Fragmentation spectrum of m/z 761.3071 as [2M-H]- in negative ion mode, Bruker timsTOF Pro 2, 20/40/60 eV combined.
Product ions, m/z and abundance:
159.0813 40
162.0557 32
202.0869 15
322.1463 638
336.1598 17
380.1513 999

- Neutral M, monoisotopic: 381.1576
- Composition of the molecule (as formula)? C22H23NO5
- Unsaturation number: 12
- Which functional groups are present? carboxylic acid; amide; benzene ring; furan
- Structure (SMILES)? Cc1ccc(C)c2c(C)c(C(=O)NCCc3ccc(OCC(=O)O)cc3)oc12
- Any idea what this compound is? 2-(4-{2-[(3,4,7-trimethyl-1-benzofuran-2-yl)formamido]ethyl}phenoxy)acetic acid
